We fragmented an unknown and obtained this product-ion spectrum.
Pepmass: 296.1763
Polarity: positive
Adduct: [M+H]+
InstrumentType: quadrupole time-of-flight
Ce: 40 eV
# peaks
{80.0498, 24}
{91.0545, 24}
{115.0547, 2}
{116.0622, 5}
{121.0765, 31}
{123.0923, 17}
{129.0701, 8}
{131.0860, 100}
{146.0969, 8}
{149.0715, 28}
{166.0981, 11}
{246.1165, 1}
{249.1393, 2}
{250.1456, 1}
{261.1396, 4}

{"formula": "C18H21N3O", "smiles": "Cc1nc(C)c(C(=O)NC2CCCc3ccccc32)nc1C"}
